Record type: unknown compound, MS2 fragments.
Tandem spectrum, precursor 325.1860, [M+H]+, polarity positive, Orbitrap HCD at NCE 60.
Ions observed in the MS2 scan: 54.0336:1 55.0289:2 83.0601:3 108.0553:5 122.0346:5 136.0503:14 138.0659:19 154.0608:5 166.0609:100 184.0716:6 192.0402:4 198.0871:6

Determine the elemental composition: C15H24N4O4. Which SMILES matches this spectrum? COC(=O)c1c(NC(=O)NCCCC(C)C)nc2n1CCOC2.
